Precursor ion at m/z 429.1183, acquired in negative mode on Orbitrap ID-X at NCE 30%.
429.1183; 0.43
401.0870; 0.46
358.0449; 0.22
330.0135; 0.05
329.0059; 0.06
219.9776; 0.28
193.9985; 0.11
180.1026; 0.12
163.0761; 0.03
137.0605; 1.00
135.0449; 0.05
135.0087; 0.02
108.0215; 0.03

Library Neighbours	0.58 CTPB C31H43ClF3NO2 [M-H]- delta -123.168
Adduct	[M-H]-
Neutral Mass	430.1271
Formula	C20H22ClF3N2O3
Precursor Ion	C20H21ClF3N2O3-
Neutral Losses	C2H4 (ethylene) to 401.0870
Smiles	CCOc1cccc(OCCN(C)C)c1C(=O)Nc1ccc(Cl)c(C(F)(F)F)c1
